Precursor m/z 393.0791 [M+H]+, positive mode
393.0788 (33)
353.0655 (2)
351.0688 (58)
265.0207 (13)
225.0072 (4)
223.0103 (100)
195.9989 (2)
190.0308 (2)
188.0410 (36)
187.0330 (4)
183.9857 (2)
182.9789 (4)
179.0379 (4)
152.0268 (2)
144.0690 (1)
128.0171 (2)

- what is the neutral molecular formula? C17H17ClN4O3S
- What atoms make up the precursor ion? C17H18ClN4O3S+
- From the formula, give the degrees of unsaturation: 11
- List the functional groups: amide, benzene ring, thiazole, aryl chloride
- Proposed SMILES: c1(C(C)C)noc(=O)n1Cc1csc(N(C(C)=O)c2ccc(Cl)cc2)n1
- MS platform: Bruker timsTOF Pro 2
- CE: 20/40/60 eV combined
- CCS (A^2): 187.5
